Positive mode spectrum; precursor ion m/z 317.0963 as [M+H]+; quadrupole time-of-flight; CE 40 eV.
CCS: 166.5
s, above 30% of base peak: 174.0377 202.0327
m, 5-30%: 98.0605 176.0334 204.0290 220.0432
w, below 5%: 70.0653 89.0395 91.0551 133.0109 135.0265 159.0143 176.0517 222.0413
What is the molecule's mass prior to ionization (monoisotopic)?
316.0882
Major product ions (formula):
220.0432 C11H10NO2S+; 202.0327 C11H8NOS+; 176.0517 C10H10NS+; 174.0377 C10H8NS+; 98.0605 C5H8NO+; 70.0653 C4H8N+
Substructure-indicative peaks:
70.0653 = pyrrolinium (proline/pyrrolidine immonium)
Proposed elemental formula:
C16H16N2O3S
What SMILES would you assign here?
Cc1nc(-c2cccc(C(=O)OCC3CCC(=O)N3)c2)cs1
